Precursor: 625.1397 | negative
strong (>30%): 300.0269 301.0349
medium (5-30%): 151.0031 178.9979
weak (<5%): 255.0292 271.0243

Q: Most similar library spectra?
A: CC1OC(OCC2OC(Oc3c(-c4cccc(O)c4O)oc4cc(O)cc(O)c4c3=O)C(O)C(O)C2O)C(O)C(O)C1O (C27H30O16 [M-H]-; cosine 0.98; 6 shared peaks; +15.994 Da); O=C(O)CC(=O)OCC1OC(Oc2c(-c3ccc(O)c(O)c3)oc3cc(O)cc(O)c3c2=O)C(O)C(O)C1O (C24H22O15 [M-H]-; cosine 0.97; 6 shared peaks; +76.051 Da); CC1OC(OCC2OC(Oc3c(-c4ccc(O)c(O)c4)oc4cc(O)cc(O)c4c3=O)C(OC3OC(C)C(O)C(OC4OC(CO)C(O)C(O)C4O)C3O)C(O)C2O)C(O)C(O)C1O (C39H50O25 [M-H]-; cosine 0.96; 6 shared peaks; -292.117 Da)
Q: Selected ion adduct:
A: [M-H]-
Q: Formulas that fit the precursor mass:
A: C24H42Cl2FO7PS2 (-0.1 ppm), C27H30O17 (-2.1 ppm), C31H31Cl2F3O6 (+3.2 ppm), C21H32Cl2N8O8S (+4.6 ppm); 552 CHNOPSFCl formulas within 5 ppm
Q: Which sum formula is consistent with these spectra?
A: C27H30O17
Q: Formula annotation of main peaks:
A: 301.0349 C15H9O7-; 300.0269 C15H8O7-; 271.0243 C14H7O6-; 151.0031 C7H3O4-
Q: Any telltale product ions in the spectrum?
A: 151.0031 = flavonoid A-ring RDA ion (1,3A-)
Q: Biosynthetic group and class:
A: Shikimates and Phenylpropanoids > Flavonoids > Flavonols
Q: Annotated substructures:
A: phenol; alcohol; glycoside; benzene ring
Q: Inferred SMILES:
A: O=c1c(OC2OC(COC3OC(CO)C(O)C(O)C3O)C(O)C(O)C2O)c(-c2ccc(O)c(O)c2)oc2cc(O)cc(O)c12
Q: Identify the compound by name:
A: Quercetin 3-gentiobioside
Q: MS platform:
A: Orbitrap ID-X
Q: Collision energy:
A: NCE 45
